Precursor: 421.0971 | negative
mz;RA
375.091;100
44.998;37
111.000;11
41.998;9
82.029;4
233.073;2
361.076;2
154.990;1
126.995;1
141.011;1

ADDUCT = [M+HCOO]-
FORMULA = C19H18ClFN2O3
SMILES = COc1ccc(Cl)cc1C(=O)NCC1CC(=O)N(c2ccc(F)cc2)C1
INSTRUMENT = Orbitrap ID-X
COLLISION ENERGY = stepped or merged NCE 15/20/60
